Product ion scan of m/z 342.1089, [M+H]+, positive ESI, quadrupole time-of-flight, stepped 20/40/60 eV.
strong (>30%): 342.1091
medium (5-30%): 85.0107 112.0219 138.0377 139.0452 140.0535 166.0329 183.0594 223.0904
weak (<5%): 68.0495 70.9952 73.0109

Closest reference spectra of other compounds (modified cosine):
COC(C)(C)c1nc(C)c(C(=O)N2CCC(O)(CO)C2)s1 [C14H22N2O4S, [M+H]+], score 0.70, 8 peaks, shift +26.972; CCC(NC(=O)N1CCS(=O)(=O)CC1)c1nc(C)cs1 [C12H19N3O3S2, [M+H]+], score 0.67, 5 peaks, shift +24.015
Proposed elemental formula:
C15H17F2N3O2S
Fragment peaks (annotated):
223.0904 C11H15N2OS+, 139.0452 C7H9NS+, 138.0377 C7H8NS+, 112.0219 C5H6NS+, 68.0495 C4H6N+
Suggested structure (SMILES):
Cc1nc(C2CC2)sc1C(=O)NC(C)(C)c1cc(C(F)F)on1
